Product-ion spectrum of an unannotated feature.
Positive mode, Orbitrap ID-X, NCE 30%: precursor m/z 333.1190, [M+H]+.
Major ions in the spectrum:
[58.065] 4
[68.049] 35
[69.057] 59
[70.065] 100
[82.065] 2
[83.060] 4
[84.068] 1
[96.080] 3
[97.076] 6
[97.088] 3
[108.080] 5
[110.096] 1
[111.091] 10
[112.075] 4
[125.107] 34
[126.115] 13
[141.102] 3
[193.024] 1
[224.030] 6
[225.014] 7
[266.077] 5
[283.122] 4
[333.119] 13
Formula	C13H18F2N4O2S
Smiles	O=S(=O)(c1ccn(C2CC2(F)F)n1)N(C1CC1)C1CCNC1
